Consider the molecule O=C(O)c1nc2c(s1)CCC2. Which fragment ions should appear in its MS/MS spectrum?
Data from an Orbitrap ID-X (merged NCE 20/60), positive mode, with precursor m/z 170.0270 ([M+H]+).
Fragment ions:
44.9792 3
53.0384 4
56.0493 2
66.0336 4
70.9947 6
78.0335 3
80.0492 11
83.9900 4
96.0441 13
97.0104 6
124.0214 4
170.0271 100
